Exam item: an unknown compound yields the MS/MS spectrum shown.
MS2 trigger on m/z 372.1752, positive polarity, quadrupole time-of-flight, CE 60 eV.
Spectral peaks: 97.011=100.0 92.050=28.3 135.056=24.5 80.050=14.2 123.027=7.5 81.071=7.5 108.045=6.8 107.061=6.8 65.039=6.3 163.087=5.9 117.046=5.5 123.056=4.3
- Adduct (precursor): [M+H]+
- Anyone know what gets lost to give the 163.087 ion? C11H15NOS
- Assigned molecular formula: C20H25N3O2S
- Note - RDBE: 10
- Groups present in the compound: amide; thiophene; pyrimidine
- Translate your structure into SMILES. CCn1cnc2c(c1=O)CCN(C(=O)C1(c3cccs3)CCCCC1)C2
